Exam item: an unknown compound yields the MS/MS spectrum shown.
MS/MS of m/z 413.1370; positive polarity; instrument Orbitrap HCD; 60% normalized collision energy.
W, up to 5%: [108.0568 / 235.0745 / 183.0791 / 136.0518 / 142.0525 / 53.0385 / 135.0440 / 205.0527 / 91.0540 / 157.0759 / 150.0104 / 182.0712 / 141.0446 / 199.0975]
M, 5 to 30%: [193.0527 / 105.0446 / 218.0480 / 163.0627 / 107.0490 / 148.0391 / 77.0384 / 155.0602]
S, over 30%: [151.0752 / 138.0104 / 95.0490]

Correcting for [M+H]+, the parent compound comes out at 413.1370 - 1.0073 = 412.1297 Da.
Candidates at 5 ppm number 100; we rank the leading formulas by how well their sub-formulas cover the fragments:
C20H21N4O4P -0.8 ppm, 100%
C21H21ClN4O3 -1.2 ppm, 100%
C15H22ClN8O2P +1.3 ppm, 100%
C12H23ClFN8O3P -1.5 ppm, 97%
No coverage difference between C21H21ClN4O3 and C20H21N4O4P was observed; formula = C21H21ClN4O3 (-1.2 ppm, RDBE 13).
Fragment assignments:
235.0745 C11H12ClN4+, loss of C10H10O3
218.0480 C11H9ClN3+, loss of C10H13NO3
193.0527 C10H10ClN2+, loss of C11H12N2O3
155.0602 C10H7N2+, loss of C11H15ClN2O3
151.0752 C9H11O2+, loss of C12H11ClN4O
148.0391 C8H6NO2+, loss of C13H16ClN3O
107.0490 C7H7O+, loss of C14H15ClN4O2; hydroxybenzyl
95.0490 C6H7O+, loss of C15H15ClN4O2
77.0384 C6H5+, loss of C15H17ClN4O3; phenyl
Possible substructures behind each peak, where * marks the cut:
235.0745 *NN=Cc1c(C)nn(-c2ccccc2)c1Cl
218.0480 *N=Cc1c(C)nn(-c2ccccc2)c1Cl
193.0527 *c1c(C)nn(-c2ccccc2)c1Cl
155.0602 *c1c(C)nn(-c2ccccc2)c1*
Structure: COc1ccc(CC(=O)NN=Cc2c(C)nn(-c3ccccc3)c2Cl)cc1OC (C21H21ClN4O3).
